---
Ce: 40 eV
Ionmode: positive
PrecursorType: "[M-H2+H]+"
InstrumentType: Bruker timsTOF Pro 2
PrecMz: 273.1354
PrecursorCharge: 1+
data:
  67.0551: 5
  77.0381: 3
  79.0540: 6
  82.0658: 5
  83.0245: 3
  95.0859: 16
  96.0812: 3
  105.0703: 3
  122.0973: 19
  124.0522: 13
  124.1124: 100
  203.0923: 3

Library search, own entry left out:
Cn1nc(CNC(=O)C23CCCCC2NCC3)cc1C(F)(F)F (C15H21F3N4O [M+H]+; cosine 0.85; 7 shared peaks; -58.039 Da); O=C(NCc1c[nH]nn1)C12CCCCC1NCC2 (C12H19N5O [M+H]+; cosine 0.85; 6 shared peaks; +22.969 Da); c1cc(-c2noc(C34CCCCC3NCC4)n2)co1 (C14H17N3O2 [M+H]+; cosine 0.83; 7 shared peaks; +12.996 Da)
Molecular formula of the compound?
C14H18N4O2
Precursor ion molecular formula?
C14H17N4O2+
Anyone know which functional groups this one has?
secondary amine, pyrrolidine
Q: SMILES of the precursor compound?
n1c(-c2coc(C)n2)noc1C12CCCCC1NCC2
